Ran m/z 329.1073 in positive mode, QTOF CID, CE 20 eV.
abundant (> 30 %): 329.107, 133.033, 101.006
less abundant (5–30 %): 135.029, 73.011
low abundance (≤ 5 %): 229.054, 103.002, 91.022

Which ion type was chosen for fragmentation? [M+H]+. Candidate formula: C16H16N4O2S. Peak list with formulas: 133.033 C5H9O2S+, 101.006 C4H5OS+, 73.011 C3H5S+. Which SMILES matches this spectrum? COC(=O)CC(C)Sc1ccc2nnc(-c3ccccc3)n2n1. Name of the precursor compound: methyl 3-({3-phenyl-[1,2,4]triazolo[4,3-b]pyridazin-6-yl}sulfanyl)butanoate.
